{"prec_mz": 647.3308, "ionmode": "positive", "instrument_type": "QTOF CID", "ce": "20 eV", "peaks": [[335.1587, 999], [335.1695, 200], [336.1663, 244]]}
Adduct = [2M+Na]+
Formula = C16H20N6O
Precursor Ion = C32H40N12NaO2+
